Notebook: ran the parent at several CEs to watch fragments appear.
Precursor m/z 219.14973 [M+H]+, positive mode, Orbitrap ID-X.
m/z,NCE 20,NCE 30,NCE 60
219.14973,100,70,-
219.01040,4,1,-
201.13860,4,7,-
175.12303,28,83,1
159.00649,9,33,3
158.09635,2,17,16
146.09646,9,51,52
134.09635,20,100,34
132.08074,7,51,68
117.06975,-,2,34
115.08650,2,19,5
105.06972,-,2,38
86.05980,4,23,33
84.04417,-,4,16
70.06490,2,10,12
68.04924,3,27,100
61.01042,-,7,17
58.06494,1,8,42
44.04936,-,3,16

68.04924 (C4H6N+) becomes the base peak at high energy, while 219.14973 (C13H19N2O+) holds that role at low energy.
- Assign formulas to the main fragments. 175.12303 C11H15N2+, 158.09635 C11H12N+, 146.09646 C10H12N+, 134.09635 C9H12N+, 132.08074 C9H10N+, 117.06975 C9H9+, 115.08650 C5H11N2O+, 105.06972 C8H9+
- What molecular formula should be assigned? C13H18N2O
- Deduced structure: OC1CNCC1N1CCc2ccccc2C1
